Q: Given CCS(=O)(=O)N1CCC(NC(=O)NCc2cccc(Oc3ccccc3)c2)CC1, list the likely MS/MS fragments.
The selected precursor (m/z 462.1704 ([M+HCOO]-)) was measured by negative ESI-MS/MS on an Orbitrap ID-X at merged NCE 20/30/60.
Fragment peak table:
44.998 100.0 / 191.085 20.1 / 416.165 8.8 / 93.001 7.0
